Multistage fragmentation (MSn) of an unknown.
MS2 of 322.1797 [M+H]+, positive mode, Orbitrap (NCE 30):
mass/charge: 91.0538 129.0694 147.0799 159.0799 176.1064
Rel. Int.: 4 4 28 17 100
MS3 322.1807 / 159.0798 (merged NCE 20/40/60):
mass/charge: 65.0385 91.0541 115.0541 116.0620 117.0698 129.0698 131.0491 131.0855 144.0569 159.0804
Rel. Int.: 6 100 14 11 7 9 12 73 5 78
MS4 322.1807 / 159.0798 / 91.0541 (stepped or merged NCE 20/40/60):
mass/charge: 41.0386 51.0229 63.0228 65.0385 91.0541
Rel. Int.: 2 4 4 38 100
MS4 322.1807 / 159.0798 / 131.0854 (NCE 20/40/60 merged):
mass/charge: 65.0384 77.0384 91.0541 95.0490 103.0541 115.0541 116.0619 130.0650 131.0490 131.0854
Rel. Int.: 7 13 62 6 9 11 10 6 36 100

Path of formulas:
C21H24NO2+, minus C10H13NO gives C11H11O+, minus C4H4O gives C7H7+
C21H24NO2+, minus C10H13NO gives C11H11O+, minus CO gives C10H11+
What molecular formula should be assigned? C21H23NO2
Proposed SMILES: O=C(CCCc1ccccc1)NCCCc1cc2ccccc2o1
